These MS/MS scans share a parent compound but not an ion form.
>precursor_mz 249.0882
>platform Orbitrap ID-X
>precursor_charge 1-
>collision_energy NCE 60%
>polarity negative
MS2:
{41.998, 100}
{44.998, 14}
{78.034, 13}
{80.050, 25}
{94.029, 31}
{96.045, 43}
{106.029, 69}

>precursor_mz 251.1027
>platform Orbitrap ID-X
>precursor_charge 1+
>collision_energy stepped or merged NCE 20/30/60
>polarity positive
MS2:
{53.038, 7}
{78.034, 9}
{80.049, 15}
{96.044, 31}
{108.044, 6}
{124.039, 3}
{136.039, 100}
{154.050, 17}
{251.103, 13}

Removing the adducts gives 250.0955 from 249.0882 as [M-H]-, 250.0954 from 251.1027 as [M+H]+.
{"formula": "C12H14N2O4", "fragments": "from the [M-H]- precursor, 106.029 C6H4NO-, 96.045 C5H6NO-, 94.029 C5H4NO-, 80.050 C5H6N-, 41.998 CNO-", "smiles": "c1ccnc(OC)c1C(=O)N1CCC(C(=O)O)C1"}
